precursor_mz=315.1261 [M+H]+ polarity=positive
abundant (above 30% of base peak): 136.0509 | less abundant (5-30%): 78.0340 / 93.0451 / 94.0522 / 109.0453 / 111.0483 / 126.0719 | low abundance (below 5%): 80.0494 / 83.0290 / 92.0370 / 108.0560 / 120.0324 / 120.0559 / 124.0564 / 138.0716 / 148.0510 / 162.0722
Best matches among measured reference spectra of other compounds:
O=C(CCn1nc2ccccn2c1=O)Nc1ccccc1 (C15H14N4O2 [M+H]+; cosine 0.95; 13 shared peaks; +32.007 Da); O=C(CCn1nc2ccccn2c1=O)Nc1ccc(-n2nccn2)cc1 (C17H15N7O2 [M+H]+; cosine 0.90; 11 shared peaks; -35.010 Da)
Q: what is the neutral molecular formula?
C16H15FN4O2
Major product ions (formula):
136.0509 C6H6N3O+, 111.0483 C6H6FN+, 109.0453 C7H6F+
Diagnostic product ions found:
109.0453 = fluorobenzyl
Molecular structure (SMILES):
Cc1ccc(NC(=O)CCn2nc3ccccn3c2=O)cc1F
Instrument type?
Bruker timsTOF Pro 2
Which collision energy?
60 eV
Collision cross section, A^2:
175.2
